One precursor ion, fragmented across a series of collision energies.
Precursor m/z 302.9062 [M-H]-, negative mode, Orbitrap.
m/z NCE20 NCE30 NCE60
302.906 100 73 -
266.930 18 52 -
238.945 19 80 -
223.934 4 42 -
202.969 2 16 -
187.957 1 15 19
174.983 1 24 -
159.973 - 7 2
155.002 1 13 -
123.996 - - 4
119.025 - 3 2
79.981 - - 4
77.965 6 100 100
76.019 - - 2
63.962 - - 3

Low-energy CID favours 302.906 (C6H5Cl2N2O4S2-), whereas high-energy CID favours 77.965 (NO2S-).
fragments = 266.930 C6H4ClN2O4S2-; 223.934 C6H4Cl2NO2S-; 187.957 C6H3ClNO2S-; 77.965 NO2S-
formula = C6H6Cl2N2O4S2
name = dichlorphenamide
smiles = NS(=O)(=O)c1cc(Cl)c(Cl)c(S(N)(=O)=O)c1
